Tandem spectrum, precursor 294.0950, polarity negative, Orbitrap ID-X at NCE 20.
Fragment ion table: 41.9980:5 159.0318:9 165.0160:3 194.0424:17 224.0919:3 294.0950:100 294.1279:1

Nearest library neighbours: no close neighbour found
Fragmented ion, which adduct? [M-H]-
State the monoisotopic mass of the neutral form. 295.1031
Formula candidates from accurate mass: C12H20Cl2FN3 (+1.5 ppm), C9H17N3O8 (+2.4 ppm), C12H16F3NO4 (-2.9 ppm); 18 CHNOPSFCl formulas within 5 ppm
Elemental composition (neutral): C12H16F3NO4
What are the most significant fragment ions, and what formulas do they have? 224.0919 C11H14NO4-; 41.9980 CNO-
Single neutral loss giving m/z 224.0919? CHF3
Do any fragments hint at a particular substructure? 41.9980 = cyanate
Annotated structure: O=C(OC(C)(C)C)N1CCC(=O)C(C(=O)C(F)(F)F)C1
